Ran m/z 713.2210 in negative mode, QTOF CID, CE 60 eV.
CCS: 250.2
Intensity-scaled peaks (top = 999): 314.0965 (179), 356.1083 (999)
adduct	[2M-H]-
formula	C18H19N3O3S
smiles	COc1ccc(C2=CCN(C(=O)c3csc(NC(C)=O)n3)CC2)cc1
name	N-{4-[4-(4-methoxyphenyl)-1,2,3,6-tetrahydropyridine-1-carbonyl]-1,3-thiazol-2-yl}acetamide
